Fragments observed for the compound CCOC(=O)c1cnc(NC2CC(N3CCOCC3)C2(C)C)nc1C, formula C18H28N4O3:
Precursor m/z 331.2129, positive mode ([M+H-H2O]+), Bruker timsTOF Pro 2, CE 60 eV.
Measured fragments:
Major (> 30 %): [151.051 137.072 107.061 96.045 80.050]
Moderate (5–30 %): [192.077 123.056 108.045]
Collision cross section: 189.8
